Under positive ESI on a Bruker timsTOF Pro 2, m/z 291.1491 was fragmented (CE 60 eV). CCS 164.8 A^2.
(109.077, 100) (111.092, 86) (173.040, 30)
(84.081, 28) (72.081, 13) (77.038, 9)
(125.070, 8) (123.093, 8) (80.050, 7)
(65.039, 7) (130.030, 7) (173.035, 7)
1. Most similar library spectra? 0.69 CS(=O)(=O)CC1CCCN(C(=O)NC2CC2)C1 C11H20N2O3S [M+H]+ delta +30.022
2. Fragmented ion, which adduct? [M+H]+
3. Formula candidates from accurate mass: C11H22N4O3S (+1.9 ppm), C8H21ClF2N6O (-5.2 ppm), C17H23O2P (-6.0 ppm), C13H23ClN2O3 (+7.2 ppm), C13H20F2N2O3 (-8.2 ppm); 21 CHNOPSFCl formulas within 10 ppm
4. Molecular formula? C11H22N4O3S
5. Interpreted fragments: 173.040 C6H9N2O2S+, 111.092 C6H11N2+, 109.077 C6H9N2+, 84.081 C5H10N+, 80.050 C5H6N+, 72.081 C4H10N+, 65.039 C5H5+
6. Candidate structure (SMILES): O=S(=O)(NC(CO)CN(C)C)c1c(C)nn(C)c1C
